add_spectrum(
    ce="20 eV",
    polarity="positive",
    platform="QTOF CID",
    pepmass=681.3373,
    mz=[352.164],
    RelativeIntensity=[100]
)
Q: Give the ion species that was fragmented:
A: [2M+Na]+
Q: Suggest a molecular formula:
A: C18H23N3O3
Q: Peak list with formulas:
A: 352.164 C18H23N3NaO3+
